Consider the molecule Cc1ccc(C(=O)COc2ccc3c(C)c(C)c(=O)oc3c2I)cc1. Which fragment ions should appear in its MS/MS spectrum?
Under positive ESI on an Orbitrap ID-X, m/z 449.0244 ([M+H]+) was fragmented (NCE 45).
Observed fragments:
105.070;100 C8H9+
119.049;30 C8H7O+
133.065;7 C9H9O+
134.072;6 C9H10O+
162.067;8 C10H10O2+
170.036;4 C11H6O2+
189.054;5 C11H9O3+
286.956;7 C10H8IO2+
287.964;13 C10H9IO2+
314.951;4 C11H8IO3+
315.958;18 C11H9IO3+
316.966;12 C11H10IO3+
